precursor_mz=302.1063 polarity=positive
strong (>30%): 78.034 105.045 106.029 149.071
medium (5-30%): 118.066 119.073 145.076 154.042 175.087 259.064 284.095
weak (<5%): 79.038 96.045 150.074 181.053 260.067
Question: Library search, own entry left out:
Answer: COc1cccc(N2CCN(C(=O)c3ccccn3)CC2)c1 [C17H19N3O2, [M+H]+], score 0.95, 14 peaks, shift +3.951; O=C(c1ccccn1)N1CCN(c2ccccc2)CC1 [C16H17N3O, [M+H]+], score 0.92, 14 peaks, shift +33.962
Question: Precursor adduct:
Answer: [M+H]+
Question: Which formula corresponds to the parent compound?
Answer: C16H16ClN3O
Question: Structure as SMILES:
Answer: O=C(c1ccccn1)N1CCN(c2cccc(Cl)c2)CC1
Question: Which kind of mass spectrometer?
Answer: Bruker timsTOF Pro 2
Question: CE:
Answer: 40 eV
Question: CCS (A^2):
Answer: 167.7
